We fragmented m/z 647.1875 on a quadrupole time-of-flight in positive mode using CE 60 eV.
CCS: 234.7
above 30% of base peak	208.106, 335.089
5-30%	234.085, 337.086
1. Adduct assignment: [2M+Na]+
2. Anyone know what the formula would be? C13H17ClN4O3
3. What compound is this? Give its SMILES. CNC(=O)C1CCCN1C(=O)CNC(=O)c1cc(Cl)c[nH]1
